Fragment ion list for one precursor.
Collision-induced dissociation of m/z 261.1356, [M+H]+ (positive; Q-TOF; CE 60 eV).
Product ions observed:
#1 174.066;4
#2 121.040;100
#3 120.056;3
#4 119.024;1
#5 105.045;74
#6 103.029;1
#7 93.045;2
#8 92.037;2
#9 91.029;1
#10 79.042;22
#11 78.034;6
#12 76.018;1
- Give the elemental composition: C13H16N4O2
- Best-matching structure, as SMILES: CC(C)NC(=O)CCc1nc(-c2ccncc2)no1
